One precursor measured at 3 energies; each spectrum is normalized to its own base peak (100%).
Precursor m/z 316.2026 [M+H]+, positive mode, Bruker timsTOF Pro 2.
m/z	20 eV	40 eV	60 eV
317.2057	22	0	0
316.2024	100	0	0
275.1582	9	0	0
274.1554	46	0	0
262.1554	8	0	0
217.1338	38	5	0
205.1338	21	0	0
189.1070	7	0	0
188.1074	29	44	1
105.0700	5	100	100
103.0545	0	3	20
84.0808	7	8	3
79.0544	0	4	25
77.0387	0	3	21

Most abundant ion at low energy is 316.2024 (C18H26N3O2+); at high energy it is 105.0700 (C8H9+).
{"fragments": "274.1554 C15H20N3O2+; 217.1338 C13H17N2O+; 205.1338 C12H17N2O+; 188.1074 C12H14NO+; 105.0700 C8H9+; 103.0545 C8H7+; 79.0544 C6H7+; 77.0387 C6H5+", "formula": "C18H25N3O2", "name": "2-(2-methylazetidin-1-yl)-N-({3-[(2-oxopyrrolidin-1-yl)methyl]phenyl}methyl)acetamide", "smiles": "CC1CCN1CC(=O)NCc1cccc(CN2CCCC2=O)c1"}
